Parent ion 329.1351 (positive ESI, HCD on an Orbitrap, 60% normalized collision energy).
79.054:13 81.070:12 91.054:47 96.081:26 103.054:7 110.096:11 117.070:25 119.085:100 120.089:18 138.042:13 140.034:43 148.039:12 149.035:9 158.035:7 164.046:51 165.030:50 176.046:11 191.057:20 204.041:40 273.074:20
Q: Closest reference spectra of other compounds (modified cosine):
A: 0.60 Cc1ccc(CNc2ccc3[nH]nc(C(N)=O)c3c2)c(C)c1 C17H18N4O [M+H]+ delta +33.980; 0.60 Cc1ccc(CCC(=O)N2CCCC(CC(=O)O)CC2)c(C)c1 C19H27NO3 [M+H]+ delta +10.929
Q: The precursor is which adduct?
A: [M+H]+
Q: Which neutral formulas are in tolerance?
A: C15H16N6O3 (-1.7 ppm), C15H21F5S (-1.8 ppm), C17H19F3O3 (-2.5 ppm), C17H25ClO2S (+4.4 ppm); 32 CHNOPSFCl formulas within 5 ppm
Q: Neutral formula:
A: C15H16N6O3
Q: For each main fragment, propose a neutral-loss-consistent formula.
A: 273.074 C11H9N6O3+; 204.041 C9H6N3O3+; 176.046 C8H6N3O2+
Q: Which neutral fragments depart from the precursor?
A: C4H8 (butene) to 273.074
Q: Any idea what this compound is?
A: IOX4
Q: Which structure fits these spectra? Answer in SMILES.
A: CC(C)(C)OC(=O)c1ccc(-n2[nH]cc(-n3ccnn3)c2=O)nc1
